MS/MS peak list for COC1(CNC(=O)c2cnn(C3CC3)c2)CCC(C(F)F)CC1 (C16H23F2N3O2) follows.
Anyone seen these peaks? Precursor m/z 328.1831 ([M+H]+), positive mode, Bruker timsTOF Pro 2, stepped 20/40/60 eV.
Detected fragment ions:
strong (>30%): 135.056 296.158 [C15H20F2N3O+]
medium (5-30%): 95.025 123.060 [C8H8F+]
weak (<5%): 77.039 79.054 [C6H7+] 85.045 [C5H6F+] 97.045 105.070 [C8H9+] 125.074 125.077 145.083 [C8H11F2+] 152.080 152.084
CCS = 179.5
